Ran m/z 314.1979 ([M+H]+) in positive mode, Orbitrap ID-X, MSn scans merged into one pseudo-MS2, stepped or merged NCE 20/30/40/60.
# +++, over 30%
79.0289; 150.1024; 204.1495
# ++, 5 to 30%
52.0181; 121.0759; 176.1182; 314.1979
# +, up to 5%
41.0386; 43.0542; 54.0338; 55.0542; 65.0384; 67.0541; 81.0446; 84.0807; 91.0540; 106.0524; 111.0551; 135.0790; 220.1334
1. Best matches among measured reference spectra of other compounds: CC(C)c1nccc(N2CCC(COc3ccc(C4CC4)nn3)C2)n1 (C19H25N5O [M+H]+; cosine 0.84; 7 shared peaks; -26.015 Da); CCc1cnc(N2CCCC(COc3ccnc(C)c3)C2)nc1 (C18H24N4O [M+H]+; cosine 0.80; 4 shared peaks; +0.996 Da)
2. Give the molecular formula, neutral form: C17H23N5O
3. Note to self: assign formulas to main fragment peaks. 204.1495 C12H18N3+, 176.1182 C10H14N3+, 150.1024 C8H12N3+, 121.0759 C7H9N2+, 79.0289 C4H3N2+
4. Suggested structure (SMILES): Cc1cnc(OC2CCN(c3ccnc(C(C)C)n3)CC2)nc1
